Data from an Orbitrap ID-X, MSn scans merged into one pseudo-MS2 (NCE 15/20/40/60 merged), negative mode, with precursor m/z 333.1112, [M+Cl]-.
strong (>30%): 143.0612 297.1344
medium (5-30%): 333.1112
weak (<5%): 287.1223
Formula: C16H18N4O2
Fragments: 297.1344 C16H17N4O2-, 143.0612 C9H7N2-
Neutral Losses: ClH (hydrogen chloride) to 297.1344
Class: Amino acids, peptides, and analogues
Smiles: O=C(NCC(=O)N1CCCC1)Nc1ccc2cnccc2c1
